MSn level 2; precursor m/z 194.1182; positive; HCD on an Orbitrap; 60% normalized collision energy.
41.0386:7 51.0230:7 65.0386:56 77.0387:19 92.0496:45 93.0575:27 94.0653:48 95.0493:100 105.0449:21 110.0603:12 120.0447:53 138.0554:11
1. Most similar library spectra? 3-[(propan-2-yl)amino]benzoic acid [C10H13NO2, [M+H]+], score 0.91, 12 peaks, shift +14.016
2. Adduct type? [M+H]+
3. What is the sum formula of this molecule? C11H15NO2
4. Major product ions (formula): 138.0554 C7H8NO2+; 120.0447 C7H6NO+; 110.0603 C6H8NO+; 95.0493 C6H7O+; 94.0653 C6H8N+; 93.0575 C6H7N+; 92.0496 C6H6N+; 77.0387 C6H5+
